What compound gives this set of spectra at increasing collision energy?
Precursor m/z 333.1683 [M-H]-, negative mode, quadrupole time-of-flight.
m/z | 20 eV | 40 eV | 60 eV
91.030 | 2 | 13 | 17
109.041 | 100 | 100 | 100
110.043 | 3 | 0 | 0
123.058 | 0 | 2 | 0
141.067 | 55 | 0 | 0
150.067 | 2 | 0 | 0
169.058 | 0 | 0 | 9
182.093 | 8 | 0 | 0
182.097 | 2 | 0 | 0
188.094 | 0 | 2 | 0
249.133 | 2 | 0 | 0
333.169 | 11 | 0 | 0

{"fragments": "141.067 C6H9N2O2-, 109.041 C5H5N2O-, 91.030 C5H3N2-", "formula": "C15H22N6O3", "smiles": "CCc1cc(NC(=O)N2CC(OC)CC2c2nc(C)no2)n(C)n1"}
